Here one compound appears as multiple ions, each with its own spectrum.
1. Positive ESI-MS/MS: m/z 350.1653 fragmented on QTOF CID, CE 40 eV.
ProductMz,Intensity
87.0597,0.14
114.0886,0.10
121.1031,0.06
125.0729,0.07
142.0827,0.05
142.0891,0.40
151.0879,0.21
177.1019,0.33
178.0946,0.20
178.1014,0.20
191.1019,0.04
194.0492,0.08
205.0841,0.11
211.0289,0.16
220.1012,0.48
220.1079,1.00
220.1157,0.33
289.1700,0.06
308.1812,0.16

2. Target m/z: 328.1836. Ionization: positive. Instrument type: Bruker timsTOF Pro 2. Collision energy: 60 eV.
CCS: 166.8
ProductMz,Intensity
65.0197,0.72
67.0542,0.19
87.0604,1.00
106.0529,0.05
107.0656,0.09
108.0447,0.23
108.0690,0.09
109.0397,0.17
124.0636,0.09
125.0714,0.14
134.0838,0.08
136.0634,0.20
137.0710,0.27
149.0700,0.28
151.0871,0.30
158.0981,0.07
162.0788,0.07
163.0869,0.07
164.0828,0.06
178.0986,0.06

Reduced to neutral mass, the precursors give 327.1761 from 350.1653 as [M+Na]+; 327.1763 from 328.1836 as [M+H]+.
{"formula": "C16H23F2N3O2", "fragments": "from the [M+Na]+ precursor, 220.1079 C11H14N3O2+, 177.1019 C10H13N2O+, 114.0886 C6H12NO+, 87.0597 C5H8F+", "smiles": "COc1ccc(N2CCN(C(=O)C(C)(C)C(C)(F)F)CC2)nc1"}
